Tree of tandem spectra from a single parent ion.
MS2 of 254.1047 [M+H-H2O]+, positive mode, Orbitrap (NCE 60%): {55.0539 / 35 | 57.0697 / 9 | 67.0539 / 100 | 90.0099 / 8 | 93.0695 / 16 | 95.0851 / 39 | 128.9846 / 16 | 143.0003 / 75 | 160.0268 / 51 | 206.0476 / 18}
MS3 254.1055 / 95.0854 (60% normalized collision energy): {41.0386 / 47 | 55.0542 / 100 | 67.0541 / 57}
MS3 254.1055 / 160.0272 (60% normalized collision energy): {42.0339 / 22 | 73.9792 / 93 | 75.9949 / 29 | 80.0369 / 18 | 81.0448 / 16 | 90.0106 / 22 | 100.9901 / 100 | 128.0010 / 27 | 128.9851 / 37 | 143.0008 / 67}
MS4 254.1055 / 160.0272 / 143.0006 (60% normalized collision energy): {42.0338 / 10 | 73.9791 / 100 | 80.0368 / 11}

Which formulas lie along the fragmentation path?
C12H17ClN3O+, minus C5H6ClN3O gives C7H11+
C12H17ClN3O+, minus C7H10 gives C5H7ClN3O+, minus H3N gives C5H4ClN2O+
1. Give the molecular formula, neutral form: C12H18ClN3O2
2. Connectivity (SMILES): COc1ncc(Cl)c(NCC2(O)CCCCC2)n1
